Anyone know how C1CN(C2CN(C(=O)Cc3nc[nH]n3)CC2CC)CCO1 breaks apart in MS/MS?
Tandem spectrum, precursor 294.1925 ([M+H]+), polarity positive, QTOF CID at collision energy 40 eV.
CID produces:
82.040:15[C3H4N3+] 86.060:4[C4H8NO+] 88.076:7[C4H10NO+] 98.097:100[C6H12N+] 100.076:10[C5H10NO+] 110.035:45[C4H4N3O+] 112.076:7[C6H10NO+] 126.092:5[C7H12NO+] 129.103:31[C6H13N2O+] 156.139:16[C9H18NO+] 168.139:15[C10H18NO+] 185.166:38[C10H21N2O+]
